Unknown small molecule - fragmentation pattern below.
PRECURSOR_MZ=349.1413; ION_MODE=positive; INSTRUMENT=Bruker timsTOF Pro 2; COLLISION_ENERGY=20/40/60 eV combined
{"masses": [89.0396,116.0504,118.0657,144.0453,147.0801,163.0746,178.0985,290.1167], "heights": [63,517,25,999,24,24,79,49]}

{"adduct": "[M+H]+", "neutral_mass": "348.1335", "formula": "C18H16N6O2", "smiles": "COc1ccc(NC(=O)c2ccc3cc[nH]c3c2)cc1-n1nnnc1C"}
